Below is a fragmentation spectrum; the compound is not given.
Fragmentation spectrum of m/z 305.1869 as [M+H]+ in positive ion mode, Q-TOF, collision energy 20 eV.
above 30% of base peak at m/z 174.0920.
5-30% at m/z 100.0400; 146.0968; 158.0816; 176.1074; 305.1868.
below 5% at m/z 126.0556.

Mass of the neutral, [M+H]+ basis: 305.1869 - 1.0073 = 304.1796 Da
Only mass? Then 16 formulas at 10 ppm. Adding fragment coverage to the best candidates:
C14H25FN2O4 -0.7 ppm, 15%
C17H24N2O3 +3.1 ppm, 100%
C11H25N6O2P +6.5 ppm, 15%
C10H21FN8O2 +8.1 ppm, 88%
Best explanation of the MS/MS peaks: C17H24N2O3 (+3.1 ppm, RDBE 7).
Interpretation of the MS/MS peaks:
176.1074 C11H14NO+, loss of C6H11NO2
174.0920 C11H12NO+, loss of C6H13NO2
158.0816 C7H12NO3+, loss of C10H13N
146.0968 C10H12N+, loss of C7H13NO3
100.0400 C4H6NO2+, loss of C13H19NO
Which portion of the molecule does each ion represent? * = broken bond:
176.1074 *C(=O)c1cc(C2CC2)[nH]c1C1CC1
174.0920 *C(=O)c1cc(C2CC2)[nH]c1C1CC1
158.0816 *C(=O)N1CC(OC)C(OC)C1
146.0968 *c1cc(C2CC2)[nH]c1C1CC1
With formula C17H24N2O3, the structure that explains the spectrum is COC1CN(C(=O)c2cc(C3CC3)[nH]c2C2CC2)CC1OC.
